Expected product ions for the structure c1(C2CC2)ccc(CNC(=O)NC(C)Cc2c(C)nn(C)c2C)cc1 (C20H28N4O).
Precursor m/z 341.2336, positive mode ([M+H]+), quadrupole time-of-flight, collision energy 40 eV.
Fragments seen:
Large | 151.1235 [C9H15N2+]
Medium | 91.0550 [C7H7+] 123.0921 [C7H11N2+] 131.0860 [C10H11+] 194.1293 [C10H16N3O+]
Small | 109.0767 [C6H9N2+] 116.0627 [C9H8+] 168.1499 [C9H18N3+]
